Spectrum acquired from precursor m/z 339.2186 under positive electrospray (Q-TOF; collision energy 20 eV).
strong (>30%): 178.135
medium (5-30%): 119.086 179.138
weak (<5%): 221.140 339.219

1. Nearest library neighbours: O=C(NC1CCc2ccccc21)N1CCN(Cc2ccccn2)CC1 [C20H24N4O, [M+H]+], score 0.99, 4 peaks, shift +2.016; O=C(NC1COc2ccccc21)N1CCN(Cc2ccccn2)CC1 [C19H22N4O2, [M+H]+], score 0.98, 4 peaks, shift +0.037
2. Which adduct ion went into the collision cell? [M+H]+
3. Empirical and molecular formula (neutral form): C20H26N4O
4. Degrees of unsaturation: 10
5. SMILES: Cc1ccc(C(C)NC(=O)N2CCN(Cc3ccccn3)CC2)cc1
